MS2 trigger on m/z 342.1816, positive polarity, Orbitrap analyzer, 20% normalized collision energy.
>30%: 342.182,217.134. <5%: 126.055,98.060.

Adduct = [M+H]+
Formula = C19H23N3O3
Class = Amino acids, peptides, and analogues
Groups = amide, lactam, pyridine, furan
Smiles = Cc1oc2nc3c(c(NC(=O)CN4CCCC4=O)c2c1C)CCCC3
Name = Coluracetam
